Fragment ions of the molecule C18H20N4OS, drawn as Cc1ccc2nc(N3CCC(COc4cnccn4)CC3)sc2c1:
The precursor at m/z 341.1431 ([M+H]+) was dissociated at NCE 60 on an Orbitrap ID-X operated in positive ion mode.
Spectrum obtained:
+++ over 30%: 150.037, 177.048, 191.063, 245.111. ++ 5 to 30%: 81.070, 141.070, 165.048, 217.079.
